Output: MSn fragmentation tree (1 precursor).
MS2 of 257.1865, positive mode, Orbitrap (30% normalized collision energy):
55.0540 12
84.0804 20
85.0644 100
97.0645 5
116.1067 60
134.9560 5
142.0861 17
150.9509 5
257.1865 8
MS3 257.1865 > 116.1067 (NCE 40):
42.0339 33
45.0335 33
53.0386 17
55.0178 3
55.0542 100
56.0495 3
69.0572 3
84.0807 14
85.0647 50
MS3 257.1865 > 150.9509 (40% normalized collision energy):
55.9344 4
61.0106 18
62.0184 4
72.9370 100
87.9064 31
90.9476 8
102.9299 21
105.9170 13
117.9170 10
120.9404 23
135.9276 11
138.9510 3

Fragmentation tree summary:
C13H25N2O3+ -(C7H11NO2)-> C6H14NO+
1. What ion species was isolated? [M+H]+
2. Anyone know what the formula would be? C13H24N2O3
3. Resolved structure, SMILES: C1COCC(CNC(=O)N(C)C2CC(OC)C2)C1
